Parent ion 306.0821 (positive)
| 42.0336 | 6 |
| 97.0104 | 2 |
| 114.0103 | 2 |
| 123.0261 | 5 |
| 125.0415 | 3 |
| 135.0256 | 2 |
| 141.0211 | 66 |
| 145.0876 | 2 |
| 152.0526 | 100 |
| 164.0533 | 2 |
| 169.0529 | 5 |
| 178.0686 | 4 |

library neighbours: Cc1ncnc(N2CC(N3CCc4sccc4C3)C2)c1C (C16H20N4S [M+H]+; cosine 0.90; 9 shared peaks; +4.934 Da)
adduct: [M+H]+
formula: C15H16ClN3S
smiles: Clc1cnccc1N1CC(N2CCc3sccc3C2)C1
instrument: Orbitrap ID-X
collision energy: NCE 45%
